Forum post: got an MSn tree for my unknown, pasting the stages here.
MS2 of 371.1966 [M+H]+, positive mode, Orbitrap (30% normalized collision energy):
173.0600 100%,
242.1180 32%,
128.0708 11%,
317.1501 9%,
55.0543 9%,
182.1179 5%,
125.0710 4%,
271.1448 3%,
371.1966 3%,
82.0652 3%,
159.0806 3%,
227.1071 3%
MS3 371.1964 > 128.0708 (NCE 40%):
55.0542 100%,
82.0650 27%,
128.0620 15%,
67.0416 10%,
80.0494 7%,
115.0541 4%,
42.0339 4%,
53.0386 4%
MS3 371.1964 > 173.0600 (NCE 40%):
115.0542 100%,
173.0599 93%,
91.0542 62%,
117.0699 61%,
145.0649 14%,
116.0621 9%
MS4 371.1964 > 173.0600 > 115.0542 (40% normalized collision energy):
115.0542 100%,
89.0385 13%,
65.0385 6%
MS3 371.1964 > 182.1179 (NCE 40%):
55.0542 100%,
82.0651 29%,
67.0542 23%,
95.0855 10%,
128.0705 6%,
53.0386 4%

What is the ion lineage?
C21H27N2O4+ -(C15H17NO2)-> C6H10NO2+
C21H27N2O4+ -(C10H18N2O2)-> C11H9O2+ -(C2H2O2)-> C9H7+
C21H27N2O4+ -(C11H11NO2)-> C10H16NO2+
1. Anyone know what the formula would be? C21H26N2O4
2. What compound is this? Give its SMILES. Cc1cc2occ(C(=O)NC3CC(N(CC(=O)O)CC4CC4)C3)c2cc1C
